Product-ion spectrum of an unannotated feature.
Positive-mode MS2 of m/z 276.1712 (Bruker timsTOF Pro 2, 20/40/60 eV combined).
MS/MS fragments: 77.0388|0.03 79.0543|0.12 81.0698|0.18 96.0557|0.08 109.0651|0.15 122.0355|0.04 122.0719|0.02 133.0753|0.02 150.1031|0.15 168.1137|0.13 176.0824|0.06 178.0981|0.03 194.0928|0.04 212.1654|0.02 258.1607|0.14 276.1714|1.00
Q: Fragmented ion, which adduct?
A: [M+H]+
Q: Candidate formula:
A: C15H21N3O2
Q: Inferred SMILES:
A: O=C(Nc1cc(C2CCCOC2)[nH]n1)C1C2CCCC21
Q: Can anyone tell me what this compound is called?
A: N-[5-(oxan-3-yl)-1H-pyrazol-3-yl]bicyclo[3.1.0]hexane-6-carboxamide
